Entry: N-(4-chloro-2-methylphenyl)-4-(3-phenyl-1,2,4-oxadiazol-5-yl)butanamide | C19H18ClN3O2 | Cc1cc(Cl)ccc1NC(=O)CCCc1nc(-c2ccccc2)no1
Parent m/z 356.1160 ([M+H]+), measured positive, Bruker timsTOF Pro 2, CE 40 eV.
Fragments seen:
77.0387,79 [C6H5+];
119.0608,999 [C7H7N2+];
130.0657,57 [C9H8N+];
132.0688,142 [C8H8N2+];
133.0762,120 [C8H9N2+];
140.0267,381 [C7H7ClN+];
142.0419,101 [C7H9ClN+];
144.0813,52 [C10H10N+];
145.0403,155 [C8H5N2O+];
156.0445,53 [C10H6NO+];
161.0715,130 [C9H9N2O+];
168.0217,444 [C8H7ClNO+];
173.0714,305 [C10H9N2O+];
178.0425,91 [C10H9ClN+];
187.0876,157;
210.0686,461 [C11H13ClNO+]
CCS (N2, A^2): 185.4
